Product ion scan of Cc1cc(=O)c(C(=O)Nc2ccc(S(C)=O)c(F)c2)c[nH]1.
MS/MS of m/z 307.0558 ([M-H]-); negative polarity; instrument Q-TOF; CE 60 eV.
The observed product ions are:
88.019(0.08) C6H2N-,
89.027(0.11) C6H3N-,
107.991(0.03),
109.033(0.35),
125.028(0.05),
135.986(0.06) C6H2NOS-,
155.993(0.21) C6H3FNOS-,
157.001(1.00) C6H4FNOS-
